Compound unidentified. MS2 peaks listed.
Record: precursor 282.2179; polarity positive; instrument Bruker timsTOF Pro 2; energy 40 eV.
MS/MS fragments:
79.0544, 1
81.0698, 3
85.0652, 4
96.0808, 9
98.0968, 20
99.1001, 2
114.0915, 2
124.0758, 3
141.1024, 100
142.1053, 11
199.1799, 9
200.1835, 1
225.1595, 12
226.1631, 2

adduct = [M+H]+
formula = C15H27N3O2
smiles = C=CCNC(=O)N1CCCC(CNC(=O)C(C)(C)C)C1
name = 3-[(2,2-dimethylpropanamido)methyl]-N-(prop-2-en-1-yl)piperidine-1-carboxamide
